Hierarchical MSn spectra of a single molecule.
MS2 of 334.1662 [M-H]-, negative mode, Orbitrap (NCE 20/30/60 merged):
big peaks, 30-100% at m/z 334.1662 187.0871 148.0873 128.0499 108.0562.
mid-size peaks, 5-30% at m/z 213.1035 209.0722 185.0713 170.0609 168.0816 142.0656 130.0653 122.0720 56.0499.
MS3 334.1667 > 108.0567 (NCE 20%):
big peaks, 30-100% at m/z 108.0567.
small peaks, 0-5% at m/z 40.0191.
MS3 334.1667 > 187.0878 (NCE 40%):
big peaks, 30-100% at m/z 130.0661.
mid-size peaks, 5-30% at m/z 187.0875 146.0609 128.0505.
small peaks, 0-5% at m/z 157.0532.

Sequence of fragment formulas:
C19H20N5O- -(C14H14N2O)-> C5H6N3-
C19H20N5O- -(C8H9N3)-> C11H11N2O-
Formula:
C19H21N5O
In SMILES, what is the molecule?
Cc1ccc(N2CC(N(C)C(=O)Cc3c[nH]c4ccccc34)C2)nn1
